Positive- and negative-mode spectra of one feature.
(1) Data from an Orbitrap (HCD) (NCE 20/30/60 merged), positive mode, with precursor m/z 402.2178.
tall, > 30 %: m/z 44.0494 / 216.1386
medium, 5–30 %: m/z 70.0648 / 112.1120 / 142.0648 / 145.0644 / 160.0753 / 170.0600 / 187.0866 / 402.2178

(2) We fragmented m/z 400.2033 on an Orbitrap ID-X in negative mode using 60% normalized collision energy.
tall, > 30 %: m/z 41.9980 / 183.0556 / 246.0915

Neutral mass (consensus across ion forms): 401.2105 from 402.2178 as [M+H]+; 401.2106 from 400.2033 as [M-H]-
- Chemical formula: C25H27N3O2
- Interpreted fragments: from the [M-H]- precursor, 246.0915 C17H12NO-, 183.0556 C11H7N2O-, 41.9980 CNO-
- Suggested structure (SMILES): Cc1nc2ccccc2cc1C(=O)NC1CC2(CCN(C)CC2)Oc2ccccc21
